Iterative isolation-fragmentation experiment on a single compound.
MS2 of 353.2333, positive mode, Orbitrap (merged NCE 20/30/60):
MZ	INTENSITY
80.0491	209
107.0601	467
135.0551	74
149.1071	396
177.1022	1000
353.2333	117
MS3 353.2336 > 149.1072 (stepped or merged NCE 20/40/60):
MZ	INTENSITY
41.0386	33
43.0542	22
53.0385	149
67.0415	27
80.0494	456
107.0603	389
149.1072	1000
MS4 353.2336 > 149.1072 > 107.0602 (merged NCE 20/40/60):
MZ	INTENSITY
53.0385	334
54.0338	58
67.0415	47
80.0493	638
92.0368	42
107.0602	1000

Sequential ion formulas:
C21H29N4O+ -(C12H16N2O)-> C9H13N2+ -(C3H6)-> C6H7N2+
Question: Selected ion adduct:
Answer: [M+H]+
Question: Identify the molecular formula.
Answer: C21H28N4O
Question: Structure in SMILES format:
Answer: n1(CCC)ncc(C(=O)NCC2CCN(c3ccccc3)C2)c1C1CC1
